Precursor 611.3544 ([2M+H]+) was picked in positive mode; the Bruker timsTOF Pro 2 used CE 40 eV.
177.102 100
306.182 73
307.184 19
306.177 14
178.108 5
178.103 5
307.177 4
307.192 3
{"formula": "C16H23N3O3", "fragments": "306.182 C16H24N3O3+, 177.102 C10H13N2O+", "groups": "amide; morpholine; pyrazole", "smiles": "CCCn1ncc(C(=O)N2CC3COCC(C2)O3)c1C1CC1"}
